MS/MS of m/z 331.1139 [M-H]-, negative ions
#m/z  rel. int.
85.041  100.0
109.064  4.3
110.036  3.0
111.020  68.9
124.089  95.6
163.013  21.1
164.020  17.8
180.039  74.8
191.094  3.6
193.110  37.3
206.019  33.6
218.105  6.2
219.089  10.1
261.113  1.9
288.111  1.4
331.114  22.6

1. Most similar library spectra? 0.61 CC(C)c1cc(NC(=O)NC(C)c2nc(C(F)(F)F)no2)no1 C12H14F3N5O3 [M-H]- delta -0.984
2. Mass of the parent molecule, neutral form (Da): 332.1209
3. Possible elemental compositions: C12H15F3N6O2 (+1.0 ppm), C11H22F2N2O5S (-1.7 ppm), C10H23ClFN4O3P (+9.5 ppm); 73 CHNOPSFCl formulas within 10 ppm
4. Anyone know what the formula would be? C12H15F3N6O2
5. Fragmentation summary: 206.019 C6H3F3N3O2-, 193.110 C9H13N4O-, 180.039 C5H5F3N3O-, 163.013 C5H2F3N2O-, 124.089 C6H10N3-, 110.036 C4H4N3O-, 85.041 C3H5N2O-
6. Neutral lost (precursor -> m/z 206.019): C6H11N3
7. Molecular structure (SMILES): CCc1cc(NC(=O)NC(C)c2nc(C(F)(F)F)no2)n(C)n1
8. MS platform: Bruker timsTOF Pro 2
9. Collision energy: 20 eV
10. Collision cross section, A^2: 176.9
